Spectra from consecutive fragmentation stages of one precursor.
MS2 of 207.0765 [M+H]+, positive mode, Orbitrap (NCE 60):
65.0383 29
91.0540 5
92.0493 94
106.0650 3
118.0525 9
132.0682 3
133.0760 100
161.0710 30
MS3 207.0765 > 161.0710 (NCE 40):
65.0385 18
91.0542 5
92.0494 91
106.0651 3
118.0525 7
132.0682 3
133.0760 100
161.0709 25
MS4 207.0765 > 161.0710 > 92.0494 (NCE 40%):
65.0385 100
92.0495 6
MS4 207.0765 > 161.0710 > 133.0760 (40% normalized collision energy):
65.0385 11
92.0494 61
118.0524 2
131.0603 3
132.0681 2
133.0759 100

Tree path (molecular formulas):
C10H11N2O3+ -(CH2O2)-> C9H9N2O+ -(CO)-> C8H9N2+
1. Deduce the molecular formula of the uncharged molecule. C10H10N2O3
2. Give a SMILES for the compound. Cn1c(=O)n(CC(=O)O)c2ccccc21
